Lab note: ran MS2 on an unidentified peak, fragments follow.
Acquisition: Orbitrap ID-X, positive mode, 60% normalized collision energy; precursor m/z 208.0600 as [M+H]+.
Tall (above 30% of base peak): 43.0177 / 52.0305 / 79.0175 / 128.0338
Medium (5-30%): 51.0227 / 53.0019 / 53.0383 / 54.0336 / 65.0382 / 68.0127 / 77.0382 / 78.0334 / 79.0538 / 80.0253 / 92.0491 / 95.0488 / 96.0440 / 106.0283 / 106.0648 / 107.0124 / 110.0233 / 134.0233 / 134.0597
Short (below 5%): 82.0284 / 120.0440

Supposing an [M+H]+ ion, M works out to 208.0600 - 1.0073 = 207.0527 Da.
Mass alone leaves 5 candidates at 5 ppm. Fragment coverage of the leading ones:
C8H11F2NOS -1.1 ppm, 91%
C5H10ClN5O2 +2.0 ppm, 53%
C10H9NO4 -2.1 ppm, 100%
C10H9NO4 explains m/z 134.0233 as C7H4NO2+, a fragment for which C8H11F2NOS has no subformula.
The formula C10H9NO4 best accounts for the observed fragments, at -2.1 ppm and RDBE 7.
Product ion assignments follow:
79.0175 C5H3O+, loss of C5H7NO3
65.0382 C5H5+, loss of C5H5NO4
53.0383 C4H5+, loss of C6H5NO4
52.0305 C4H4+, loss of C6H6NO4
51.0227 C4H3+, loss of C6H7NO4
Observed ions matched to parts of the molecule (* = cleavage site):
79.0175 *c1cc(C)oc1*
Annotation: Cc1cc(-c2oc(C)cc2C(=O)O)no1, C10H9NO4
